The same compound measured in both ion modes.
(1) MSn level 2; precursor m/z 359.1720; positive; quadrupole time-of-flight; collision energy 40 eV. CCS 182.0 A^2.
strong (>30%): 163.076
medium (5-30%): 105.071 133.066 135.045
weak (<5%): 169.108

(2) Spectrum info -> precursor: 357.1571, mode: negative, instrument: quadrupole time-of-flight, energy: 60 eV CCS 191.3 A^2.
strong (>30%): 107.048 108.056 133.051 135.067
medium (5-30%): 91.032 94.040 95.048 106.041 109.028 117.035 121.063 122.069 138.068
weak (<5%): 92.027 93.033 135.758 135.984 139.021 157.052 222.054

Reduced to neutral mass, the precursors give 358.1647 from 359.1720 as [M+H]+; 358.1644 from 357.1571 as [M-H]-.
{"formula": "C18H22N4O4", "fragments": "from the [M+H]+ precursor, 163.076 C10H11O2+, 133.066 C9H9O+, 105.071 C8H9+", "smiles": "COC1CN(C(=O)C(C)(C)c2ccc3c(c2)OCO3)CC1c1c[nH]nn1"}
